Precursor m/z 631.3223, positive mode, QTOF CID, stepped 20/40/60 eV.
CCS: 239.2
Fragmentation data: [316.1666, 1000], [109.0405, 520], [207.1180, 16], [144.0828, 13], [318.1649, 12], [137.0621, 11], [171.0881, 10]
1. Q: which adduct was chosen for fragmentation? [2M+H]+
2. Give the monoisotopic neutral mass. 315.1583
3. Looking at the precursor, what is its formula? C34H43N6O6+
4. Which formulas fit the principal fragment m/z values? 316.1666 C17H22N3O3+, 109.0405 C5H5N2O+
5. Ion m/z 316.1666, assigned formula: C17H22N3O3+
6. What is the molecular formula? C17H21N3O3
7. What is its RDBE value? 9
8. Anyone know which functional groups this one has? amide, methoxy, benzene ring, pyrazole
9. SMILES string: COc1cc2c(cc1OC)CCN(C(=O)c1cnn(C)c1)CC2
10. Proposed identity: 7,8-dimethoxy-3-(1-methyl-1H-pyrazole-4-carbonyl)-2,3,4,5-tetrahydro-1H-3-benzazepine
